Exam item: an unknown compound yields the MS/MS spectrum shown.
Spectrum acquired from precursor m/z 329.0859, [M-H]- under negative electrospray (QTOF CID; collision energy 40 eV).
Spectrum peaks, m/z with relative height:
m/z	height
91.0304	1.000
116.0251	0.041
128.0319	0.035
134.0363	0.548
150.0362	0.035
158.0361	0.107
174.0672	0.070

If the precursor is [M-H]-, then M = 329.0859 + 1.0073 = 330.0932 Da.
Within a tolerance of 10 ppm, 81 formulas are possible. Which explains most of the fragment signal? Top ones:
C9H12F2N10S -1.0 ppm, 100%
C16H12F2N4O2 +1.0 ppm, 100%
C11H10N10O3 -1.7 ppm, 100%
C13H13F3N4O3 -2.4 ppm, 100%
C14H17F2N2O3P -4.0 ppm, 100%
Both C16H12F2N4O2 and C11H10N10O3 annotate the same product ions, yet the formula is C16H12F2N4O2 (+1.0 ppm, RDBE 12).
Working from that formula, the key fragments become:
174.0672 C9H8N3O-, loss of C7H3F2NO
158.0361 C8H4N3O-, loss of C8H7F2NO
150.0362 C8H5FNO-, loss of C8H6FN3O
134.0363 C6H4N3O-, loss of C10H7F2NO
128.0319 C6H4F2N-, loss of C10H7N3O2
116.0251 C6H2N3-, loss of C10H9F2NO2
91.0304 C5H3N2-, loss of C11H8F2N2O2
Interpreted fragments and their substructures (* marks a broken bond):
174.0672 *CC(C*)NC(=O)c1cc(C#N)c[nH]1
134.0363 *NC(=O)c1cc(C#N)c[nH]1
128.0319 *N(*)c1c(F)cccc1F
91.0304 *c1cc(C#N)c[nH]1
Our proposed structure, N#Cc1c[nH]c(C(=O)NC2CC(=O)N(c3c(F)cccc3F)C2)c1, matches the formula C16H12F2N4O2.
